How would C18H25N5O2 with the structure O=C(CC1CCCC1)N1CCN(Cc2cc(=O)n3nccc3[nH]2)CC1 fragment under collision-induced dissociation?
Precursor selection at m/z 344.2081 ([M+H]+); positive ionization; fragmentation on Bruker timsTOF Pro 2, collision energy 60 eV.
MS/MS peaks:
abundant [>30%]:
83.061 [C4H7N2+]; 83.086 [C6H11+]; 84.068 [C4H8N2+]; 99.092 [C5H11N2+]; 120.056 [C6H6N3+]; 123.056 [C6H7N2O+]; 148.051 [C7H6N3O+]; 191.093 [C9H11N4O+]
less abundant [5-30%]:
70.065 [C4H8N+]; 80.050 [C5H6N+]; 134.072; 147.067 [C7H7N4+]
CCS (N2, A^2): 188.1
